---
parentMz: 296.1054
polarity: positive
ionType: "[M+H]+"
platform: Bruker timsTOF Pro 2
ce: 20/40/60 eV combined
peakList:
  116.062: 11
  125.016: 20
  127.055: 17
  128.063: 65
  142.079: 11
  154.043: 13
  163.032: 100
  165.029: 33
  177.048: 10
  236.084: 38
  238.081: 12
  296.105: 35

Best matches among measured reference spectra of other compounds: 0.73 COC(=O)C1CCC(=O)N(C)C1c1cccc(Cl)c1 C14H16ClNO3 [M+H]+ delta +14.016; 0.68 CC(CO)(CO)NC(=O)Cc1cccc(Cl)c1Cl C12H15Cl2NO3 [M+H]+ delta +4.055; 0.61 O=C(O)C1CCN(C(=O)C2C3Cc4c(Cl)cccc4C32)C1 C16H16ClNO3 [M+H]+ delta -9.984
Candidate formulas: C12H19ClFNO4 (-1.8 ppm), C15H18ClNO3 (+2.0 ppm), C11H19F2N3S2 (-2.4 ppm), C10H18ClF4NO2 (+6.5 ppm); 35 CHNOPSFCl formulas within 10 ppm
Neutral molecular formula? C15H18ClNO3
Fragment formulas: 236.084 C13H15ClNO+, 163.032 C10H8Cl+, 128.063 C10H8+
Neutral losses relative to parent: C2H4O2 (acetic acid) to 236.084
Do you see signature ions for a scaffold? 125.016 = chlorobenzyl
Rings/DBs: 7
Anyone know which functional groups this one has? ester, lactam, benzene ring, aryl chloride
Molecular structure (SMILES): c1(Cl)cccc(C2C(COC(C)=O)CCC(=O)N2C)c1
